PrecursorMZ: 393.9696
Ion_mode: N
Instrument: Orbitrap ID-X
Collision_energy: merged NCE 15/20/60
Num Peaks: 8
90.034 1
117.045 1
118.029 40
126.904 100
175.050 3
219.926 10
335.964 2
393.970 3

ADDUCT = [M-H]-
FORMULA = C14H10IN3O3
SMILES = N#Cc1ccccc1OCC(=O)NN=Cc1ccc(I)o1
